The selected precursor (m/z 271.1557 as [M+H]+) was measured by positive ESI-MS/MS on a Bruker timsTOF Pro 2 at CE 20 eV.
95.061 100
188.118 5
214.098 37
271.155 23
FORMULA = C15H18N4O
FRAGMENTS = 214.098 C12H12N3O+; 188.118 C11H14N3+; 95.061 C5H7N2+
SMILES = Cn1ccnc1CNc1ccccc1C(=O)NC1CC1
